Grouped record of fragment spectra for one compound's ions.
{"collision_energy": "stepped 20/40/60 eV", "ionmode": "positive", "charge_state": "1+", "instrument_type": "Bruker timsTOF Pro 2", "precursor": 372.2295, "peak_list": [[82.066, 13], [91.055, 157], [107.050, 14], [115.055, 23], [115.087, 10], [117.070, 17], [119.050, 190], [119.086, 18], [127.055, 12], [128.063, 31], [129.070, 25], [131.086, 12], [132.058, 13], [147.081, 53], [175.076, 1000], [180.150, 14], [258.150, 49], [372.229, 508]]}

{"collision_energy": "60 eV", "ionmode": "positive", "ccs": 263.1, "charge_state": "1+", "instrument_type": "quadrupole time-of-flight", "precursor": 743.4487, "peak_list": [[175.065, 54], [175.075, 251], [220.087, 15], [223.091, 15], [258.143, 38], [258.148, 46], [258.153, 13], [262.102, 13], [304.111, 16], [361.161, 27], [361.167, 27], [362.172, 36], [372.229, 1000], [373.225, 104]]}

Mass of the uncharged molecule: 371.2222 from 372.2295 as [M+H]+; 371.2207 from 743.4487 as [2M+H]+.
1. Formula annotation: C21H29N3O3
2. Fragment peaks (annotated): from the [2M+H]+ precursor, 372.229 C21H30N3O3+, 258.148 C16H20NO2+, 175.075 C11H11O2+
3. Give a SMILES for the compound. CCN1CCN(C2CCN(C(=O)c3cccc(C4CCOC4)c3)CC2)C1=O
